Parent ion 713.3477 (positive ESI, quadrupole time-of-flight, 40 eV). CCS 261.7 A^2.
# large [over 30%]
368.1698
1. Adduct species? [2M+Na]+
2. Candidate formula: C17H23N5O3
3. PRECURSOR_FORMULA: C34H46N10NaO6+
4. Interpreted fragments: 368.1698 C17H23N5NaO3+
